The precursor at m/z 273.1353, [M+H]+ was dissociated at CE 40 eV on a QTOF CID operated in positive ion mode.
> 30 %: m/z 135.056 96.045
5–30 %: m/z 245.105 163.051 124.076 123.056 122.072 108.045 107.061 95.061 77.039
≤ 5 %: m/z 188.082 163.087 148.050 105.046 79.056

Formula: C14H16N4O2
Smiles: C1CC1c1noc(Cn2cnc(C3CCC3)cc2=O)n1
